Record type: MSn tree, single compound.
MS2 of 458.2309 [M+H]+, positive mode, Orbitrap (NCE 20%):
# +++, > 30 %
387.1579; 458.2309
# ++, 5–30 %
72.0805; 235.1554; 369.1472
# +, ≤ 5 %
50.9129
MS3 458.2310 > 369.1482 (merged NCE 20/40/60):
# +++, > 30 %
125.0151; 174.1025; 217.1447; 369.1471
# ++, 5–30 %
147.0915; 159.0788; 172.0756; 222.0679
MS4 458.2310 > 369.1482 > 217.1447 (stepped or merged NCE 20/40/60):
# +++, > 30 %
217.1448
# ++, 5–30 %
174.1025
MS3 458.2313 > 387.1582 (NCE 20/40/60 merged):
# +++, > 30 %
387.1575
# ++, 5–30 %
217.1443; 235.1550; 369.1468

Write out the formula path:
C24H33ClN5O2+ -(C4H11NO)-> C20H22ClN4O+ -(C8H5ClO)-> C12H17N4+
C24H33ClN5O2+ -(C4H9N)-> C20H24ClN4O2+
Question: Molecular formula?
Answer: C24H32ClN5O2
Question: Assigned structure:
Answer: CC(C)NCC(C(=O)N1CCN(c2ncnc3c2C(C)CC3O)CC1)c1ccc(Cl)cc1
Question: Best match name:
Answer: Ipatasertib
